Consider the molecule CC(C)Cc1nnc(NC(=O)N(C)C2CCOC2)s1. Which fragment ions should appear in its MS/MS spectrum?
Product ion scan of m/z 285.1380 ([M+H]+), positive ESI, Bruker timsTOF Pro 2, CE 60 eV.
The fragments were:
Intense [>30%] | 69.008 [C2HN2O+],72.044 [C3H6NO+],74.006,94.065 [C6H8N+],99.001 [C3H3N2S+],100.980,140.999,142.007 [C4H4N3OS+],184.055 [C7H10N3OS+],187.067 [C6H11N4OS+],213.083 [C8H13N4OS+]
Moderate [5-30%] | 69.034 [C4H5O+]
CCS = 165.1
